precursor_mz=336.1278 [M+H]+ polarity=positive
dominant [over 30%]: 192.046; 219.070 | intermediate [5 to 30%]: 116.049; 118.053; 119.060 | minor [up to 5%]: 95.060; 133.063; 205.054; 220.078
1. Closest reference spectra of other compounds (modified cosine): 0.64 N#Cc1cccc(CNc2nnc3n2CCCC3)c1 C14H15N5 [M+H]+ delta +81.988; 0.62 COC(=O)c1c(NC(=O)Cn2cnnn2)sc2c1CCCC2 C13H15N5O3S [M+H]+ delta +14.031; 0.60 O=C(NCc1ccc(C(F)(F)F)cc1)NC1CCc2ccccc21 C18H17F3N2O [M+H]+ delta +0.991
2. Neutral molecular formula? C18H17N5S
3. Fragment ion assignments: 220.078 C10H12N4S+; 219.070 C10H11N4S+; 192.046 C8H8N4S+; 116.049 C8H6N+
4. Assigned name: 2-({[5-(4-aminophenyl)-4-ethyl-4H-1,2,4-triazol-3-yl]sulfanyl}methyl)benzonitrile
5. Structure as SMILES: CCn1c(SCc2ccccc2C#N)nnc1-c1ccc(N)cc1
6. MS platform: Orbitrap ID-X
7. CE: 60% (normalized)
